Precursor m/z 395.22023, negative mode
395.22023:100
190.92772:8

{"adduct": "[M-H]-", "neutral_mass": "396.2274", "formula": "C21H28N6O2", "instrument": "Orbitrap ID-X", "collision_energy": "NCE 20"}
